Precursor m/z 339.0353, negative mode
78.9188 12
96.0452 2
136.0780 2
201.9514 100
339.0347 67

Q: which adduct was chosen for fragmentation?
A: [M-H]-
Q: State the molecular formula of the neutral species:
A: C14H17BrN2O3
Q: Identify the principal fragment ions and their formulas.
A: 201.9514 C6H5BrNO2-, 78.9188 Br-
Q: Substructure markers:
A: 78.9188 = bromide
Q: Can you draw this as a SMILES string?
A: Cc1cc(C(=O)NC(C)(C)c2c(C)noc2C)oc1Br
Q: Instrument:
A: Bruker timsTOF Pro 2
Q: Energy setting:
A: 20 eV
Q: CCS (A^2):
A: 173.1
